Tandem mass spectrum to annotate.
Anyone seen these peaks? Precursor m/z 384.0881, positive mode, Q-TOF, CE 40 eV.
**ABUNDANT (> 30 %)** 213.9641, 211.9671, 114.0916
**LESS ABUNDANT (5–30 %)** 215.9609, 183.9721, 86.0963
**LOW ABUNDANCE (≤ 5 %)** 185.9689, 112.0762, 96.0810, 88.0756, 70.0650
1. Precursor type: [M+H]+
2. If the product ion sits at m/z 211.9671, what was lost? C8H16N2O2
3. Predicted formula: C17H19Cl2N3O3
4. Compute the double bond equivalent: 9
5. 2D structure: Cc1onc(-c2c(Cl)cccc2Cl)c1C(=O)NCC1CN(C)CCO1
